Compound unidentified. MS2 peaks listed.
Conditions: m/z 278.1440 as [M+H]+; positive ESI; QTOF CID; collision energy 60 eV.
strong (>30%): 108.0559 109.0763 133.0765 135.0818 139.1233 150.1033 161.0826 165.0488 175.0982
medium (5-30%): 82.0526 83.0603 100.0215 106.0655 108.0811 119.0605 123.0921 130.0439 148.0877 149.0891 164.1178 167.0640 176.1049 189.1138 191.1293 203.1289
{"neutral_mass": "277.1361", "fragments": "167.0640 C8H11N2S+, 165.0488 C8H9N2S+, 133.0765 C8H9N2+, 130.0439 C4H8N3S+", "formula": "C13H19N5S", "smiles": "CCc1nnc(Sc2cc(C)nc(C(C)(C)C)n2)[nH]1", "name": "2-tert-butyl-4-[(5-ethyl-4H-1,2,4-triazol-3-yl)sulfanyl]-6-methylpyrimidine"}
